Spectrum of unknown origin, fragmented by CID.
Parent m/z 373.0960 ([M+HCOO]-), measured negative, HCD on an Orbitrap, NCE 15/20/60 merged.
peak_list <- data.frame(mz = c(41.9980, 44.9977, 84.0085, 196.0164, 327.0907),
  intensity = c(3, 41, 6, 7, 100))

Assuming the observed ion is [M+HCOO]-, M is 373.0960 - 44.9982 = 328.0978 Da.
Of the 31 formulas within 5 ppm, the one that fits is C18H17ClN2O2 (-0.2 ppm, RDBE 11).
Main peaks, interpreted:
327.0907 C18H16ClN2O2-, loss of formic acid from the adduct (CH2O2)
196.0164 C9H7ClNO2-, loss of C10H11NO2
84.0085 C3H2NO2-, loss of C16H16ClNO2
41.9980 CNO-, loss of C18H18ClNO3; cyanate
Fragment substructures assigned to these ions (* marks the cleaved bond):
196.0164 *C(O)CNC(=O)c1cccc(Cl)c1
84.0085 *C(=O)NCC(*)O
Formula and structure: C18H17ClN2O2; Cn1cc(C(O)CNC(=O)c2cccc(Cl)c2)c2ccccc21
